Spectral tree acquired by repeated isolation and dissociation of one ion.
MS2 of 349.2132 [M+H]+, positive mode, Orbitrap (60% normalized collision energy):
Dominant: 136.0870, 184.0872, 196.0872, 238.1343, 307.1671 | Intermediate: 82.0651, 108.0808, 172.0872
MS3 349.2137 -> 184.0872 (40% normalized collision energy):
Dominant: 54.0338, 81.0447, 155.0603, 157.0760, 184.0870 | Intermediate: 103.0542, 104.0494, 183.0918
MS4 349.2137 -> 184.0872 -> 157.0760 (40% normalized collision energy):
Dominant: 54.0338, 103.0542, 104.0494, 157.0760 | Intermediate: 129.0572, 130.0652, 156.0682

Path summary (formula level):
C20H25N6+ -(C9H15N3)-> C11H10N3+ -(CHN)-> C10H9N2+
Formula: C20H24N6
Smiles: CC(C)n1cnnc1C1CCN(c2ccnc(-c3ccccc3)n2)CC1
